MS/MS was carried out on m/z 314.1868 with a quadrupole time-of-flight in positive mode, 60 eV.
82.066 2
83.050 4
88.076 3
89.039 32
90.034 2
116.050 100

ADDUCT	[M+H]+
FORMULA	C18H23N3O2
FRAGMENTS	116.050 C8H6N+; 89.039 C7H5+; 83.050 C5H7O+
SMILES	CC1CN(Cc2ccc(C#N)cc2)CC1C(=O)N1CCOCC1
